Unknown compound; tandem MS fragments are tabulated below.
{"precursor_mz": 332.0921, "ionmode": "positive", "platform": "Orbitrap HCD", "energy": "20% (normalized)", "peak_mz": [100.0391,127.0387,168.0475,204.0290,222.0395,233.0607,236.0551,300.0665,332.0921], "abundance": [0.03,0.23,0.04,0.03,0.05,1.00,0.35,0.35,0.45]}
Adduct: [M+H]+
Neutral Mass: 331.0856
Fragments: 300.0665 C16H11FNO4+, 236.0551 C11H10NO5+, 233.0607 C13H10FO3+
Neutral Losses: CH4O (methanol) to 300.0665
Formula: C17H14FNO5
Rdbe: 11
Smiles: COC(=O)C1=C(N)Oc2cc(C)oc(=O)c2C1c1ccccc1F
